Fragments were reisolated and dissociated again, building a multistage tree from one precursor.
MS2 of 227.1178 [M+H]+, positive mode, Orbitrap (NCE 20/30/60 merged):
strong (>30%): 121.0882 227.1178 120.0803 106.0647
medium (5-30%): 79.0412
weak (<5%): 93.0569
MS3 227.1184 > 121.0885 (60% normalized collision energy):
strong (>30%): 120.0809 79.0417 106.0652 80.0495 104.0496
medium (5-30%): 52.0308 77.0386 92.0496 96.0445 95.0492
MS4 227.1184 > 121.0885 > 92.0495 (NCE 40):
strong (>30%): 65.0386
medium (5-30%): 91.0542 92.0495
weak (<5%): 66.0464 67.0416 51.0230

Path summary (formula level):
C14H15N2O+ -(C6H4NO)-> C8H11N+ -(C2H5)-> C6H6N+
Q: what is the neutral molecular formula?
C14H14N2O
Predicted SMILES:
CC(C)(C(=O)c1cccnc1)c1cccnc1
Q: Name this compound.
metyrapone
